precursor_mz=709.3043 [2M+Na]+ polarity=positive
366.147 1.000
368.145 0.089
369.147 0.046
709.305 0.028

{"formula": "C15H25N3O4S", "instrument": "Bruker timsTOF Pro 2", "collision_energy": "20 eV", "ccs": "272.9"}
